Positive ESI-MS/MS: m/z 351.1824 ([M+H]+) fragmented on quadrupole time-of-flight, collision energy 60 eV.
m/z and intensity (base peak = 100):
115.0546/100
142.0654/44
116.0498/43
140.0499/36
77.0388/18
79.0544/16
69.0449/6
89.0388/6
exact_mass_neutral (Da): 350.1743
Which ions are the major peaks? 142.0654 C10H8N+, 140.0499 C10H6N+, 116.0498 C8H6N+, 115.0546 C9H7+, 79.0544 C6H7+, 77.0388 C6H5+, 69.0449 C3H5N2+
Which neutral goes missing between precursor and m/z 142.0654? C10H15N3O2
Diagnostic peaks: 77.0388 = phenyl
Elemental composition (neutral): C20H22N4O2
Functional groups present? amide; alcohol; nitrile; benzene ring; pyrazole
Suggested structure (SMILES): N#Cc1cccc(C2(C(=O)NC3CC(Cn4cccn4)CC3O)CC2)c1
